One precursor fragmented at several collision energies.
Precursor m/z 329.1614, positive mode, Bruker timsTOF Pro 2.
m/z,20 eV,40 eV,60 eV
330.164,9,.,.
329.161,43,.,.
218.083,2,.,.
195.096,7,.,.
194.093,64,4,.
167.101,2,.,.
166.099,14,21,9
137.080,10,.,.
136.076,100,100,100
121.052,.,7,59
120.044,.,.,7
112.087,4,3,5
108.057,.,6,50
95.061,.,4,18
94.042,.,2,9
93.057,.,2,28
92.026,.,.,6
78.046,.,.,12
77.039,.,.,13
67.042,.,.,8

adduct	[M+H]+
fragments	194.093 C9H12N3O2+; 166.099 C8H12N3O+; 136.076 C8H10NO+; 108.057 C5H6N3+; 95.061 C5H7N2+; 93.057 C6H7N+; 78.046 C6H6+; 77.039 C6H5+
formula	C17H20N4O3
smiles	COc1ccc(N2CC(C(=O)Nc3c(C)n[nH]c3C)CC2=O)cc1
